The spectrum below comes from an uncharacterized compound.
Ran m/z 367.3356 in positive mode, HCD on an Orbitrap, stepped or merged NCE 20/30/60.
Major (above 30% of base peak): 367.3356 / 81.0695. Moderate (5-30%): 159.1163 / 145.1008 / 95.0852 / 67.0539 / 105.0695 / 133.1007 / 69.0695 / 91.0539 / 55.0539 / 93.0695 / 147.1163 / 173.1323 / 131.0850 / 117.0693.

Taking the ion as [M+H-2H2O]+, the neutral mass is 367.3356 + 35.0139 = 402.3495 Da.
The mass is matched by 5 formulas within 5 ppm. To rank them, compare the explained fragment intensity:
C27H46O2 -0.8 ppm, 100%
C24H47FO3 -3.7 ppm, 44%
C27H46O2 explains the most fragment signal, so it is taken as the formula (-0.8 ppm, 5 rings plus double bonds).
Reading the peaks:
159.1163 C12H15+, loss of C15H28
145.1008 C11H13+, loss of C16H30
95.0852 C7H11+, loss of C20H32
81.0695 C6H9+, loss of C21H34
67.0539 C5H7+, loss of C22H36
Into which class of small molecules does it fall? Lipids and lipid-like molecules > Steroids and steroid derivatives
Taken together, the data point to 7alpha-Hydroxycholesterol (C27H46O2; CC(C)CCCC(C)C1CCC2C3C(O)C=C4CC(O)CCC4(C)C3CCC12C).
